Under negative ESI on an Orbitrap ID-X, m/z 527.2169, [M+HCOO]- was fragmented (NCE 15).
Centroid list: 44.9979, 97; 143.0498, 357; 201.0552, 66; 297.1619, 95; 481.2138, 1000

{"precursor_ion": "C31H31N2O6-", "fragments": "481.2138 C30H29N2O4-, 143.0498 C10H7O-", "neutral_losses": "CH2O2 (formic acid from the adduct) to 481.2138", "formula": "C30H30N2O4", "smiles": "O=C(COc1ccc2ccccc2c1)NC1CCCCC1NC(=O)COc1ccc2ccccc2c1"}
